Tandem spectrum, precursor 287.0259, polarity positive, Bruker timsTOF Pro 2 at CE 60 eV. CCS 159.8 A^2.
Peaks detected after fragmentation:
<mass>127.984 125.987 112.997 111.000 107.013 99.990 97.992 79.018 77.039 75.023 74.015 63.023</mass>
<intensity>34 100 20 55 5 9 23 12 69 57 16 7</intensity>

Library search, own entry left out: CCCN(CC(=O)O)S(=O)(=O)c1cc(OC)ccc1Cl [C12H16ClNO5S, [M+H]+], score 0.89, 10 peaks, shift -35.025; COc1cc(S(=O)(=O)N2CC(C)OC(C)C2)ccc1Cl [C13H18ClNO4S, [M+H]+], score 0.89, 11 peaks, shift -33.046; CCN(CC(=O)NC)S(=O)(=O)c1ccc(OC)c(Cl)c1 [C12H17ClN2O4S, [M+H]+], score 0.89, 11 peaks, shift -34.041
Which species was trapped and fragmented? [M+H]+
Q: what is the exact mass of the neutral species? 286.0179
Formula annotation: C11H11ClN2O3S
Write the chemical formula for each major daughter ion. 125.987 C4H2N2OS+; 111.000 C6H4Cl+; 77.039 C6H5+; 75.023 C6H3+; 74.015 C6H2+
Substructures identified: methoxy; benzene ring; pyrazole; aryl chloride
Any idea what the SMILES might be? n1(S(=O)(=O)c2ccc(Cl)c(OC)c2)ccc(C)n1
Give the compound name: 1-(4-chloro-3-methoxybenzenesulfonyl)-3-methyl-1H-pyrazole
